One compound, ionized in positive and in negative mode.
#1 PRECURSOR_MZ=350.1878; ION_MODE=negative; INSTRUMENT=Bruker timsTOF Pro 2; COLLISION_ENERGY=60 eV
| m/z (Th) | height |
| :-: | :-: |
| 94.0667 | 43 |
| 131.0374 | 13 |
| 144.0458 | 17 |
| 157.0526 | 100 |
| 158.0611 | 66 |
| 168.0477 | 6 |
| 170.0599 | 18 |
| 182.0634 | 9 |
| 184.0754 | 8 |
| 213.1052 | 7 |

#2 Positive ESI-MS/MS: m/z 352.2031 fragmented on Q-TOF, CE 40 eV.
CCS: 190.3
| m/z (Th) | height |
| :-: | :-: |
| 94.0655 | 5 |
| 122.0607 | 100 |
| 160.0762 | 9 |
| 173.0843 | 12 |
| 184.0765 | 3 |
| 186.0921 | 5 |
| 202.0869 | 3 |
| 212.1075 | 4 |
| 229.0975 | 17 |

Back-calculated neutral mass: 351.1951 from 350.1878 as [M-H]-, 351.1958 from 352.2031 as [M+H]+.
- Deduce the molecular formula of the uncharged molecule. C21H25N3O2
- Main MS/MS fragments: from the [M-H]- precursor, 170.0599 C11H8NO-; 158.0611 C10H8NO-; 157.0526 C10H7NO-; 144.0458 C9H6NO-; 94.0667 C6H8N-
- SMILES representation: COc1ccc2[nH]cc(C3CCN(C(=O)c4c(C)ccn4C)CC3)c2c1
